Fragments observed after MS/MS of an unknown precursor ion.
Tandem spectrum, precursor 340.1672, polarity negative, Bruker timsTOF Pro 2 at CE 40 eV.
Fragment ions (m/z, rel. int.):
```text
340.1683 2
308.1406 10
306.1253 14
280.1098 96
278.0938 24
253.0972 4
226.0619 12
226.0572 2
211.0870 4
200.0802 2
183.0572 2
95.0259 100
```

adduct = [M-H]-
formula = C19H23N3O3
smiles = COCCC1(C(=O)Nc2cccc(Cn3cccnc3=O)c2)CCC1
